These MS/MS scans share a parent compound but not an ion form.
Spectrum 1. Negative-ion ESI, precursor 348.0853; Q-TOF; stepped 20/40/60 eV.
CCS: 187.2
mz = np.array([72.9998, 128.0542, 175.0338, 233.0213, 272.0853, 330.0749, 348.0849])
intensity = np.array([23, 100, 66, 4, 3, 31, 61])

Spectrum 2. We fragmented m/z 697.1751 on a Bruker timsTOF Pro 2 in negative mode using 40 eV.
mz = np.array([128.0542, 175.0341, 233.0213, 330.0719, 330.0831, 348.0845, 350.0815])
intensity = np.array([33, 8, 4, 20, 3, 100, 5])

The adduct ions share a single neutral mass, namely 349.0926 from 348.0853 as [M-H]-; 349.0912 from 697.1751 as [2M-H]-.
FORMULA	C16H19N3O2S2
FRAGMENTS	from the [M-H]- precursor, 330.0749 C16H16N3OS2-, 272.0853 C14H14N3OS-, 175.0338 C9H7N2S-, 128.0542 C6H10NS-, 72.9998 C2H3NS-
SMILES	CC1(C)CN(C(=O)Nc2cc(-c3ccccc3)ns2)CCS1=O
